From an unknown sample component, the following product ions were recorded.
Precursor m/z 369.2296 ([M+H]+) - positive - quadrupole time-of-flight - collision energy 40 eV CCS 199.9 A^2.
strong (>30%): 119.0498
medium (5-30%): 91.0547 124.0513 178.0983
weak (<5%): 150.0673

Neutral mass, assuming [M+H]+: 369.2296 - 1.0073 = 368.2223 Da.
39 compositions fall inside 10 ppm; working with C21H28N4O2 (+3.0 ppm; RDBE 10).
Diagnostic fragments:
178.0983 C9H12N3O+, loss of C12H17NO
124.0513 C5H6N3O+, loss of C16H23NO
119.0498 C8H7O+, loss of C13H22N4O
91.0547 C7H7+, loss of C14H22N4O2
Fragment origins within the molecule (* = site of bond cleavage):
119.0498 *C(=O)c1ccccc1C
91.0547 *c1ccccc1C
Conclusion: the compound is Cc1ccccc1C(=O)NC1CCN(c2cncc(OCC(C)C)n2)CC1, formula C21H28N4O2.
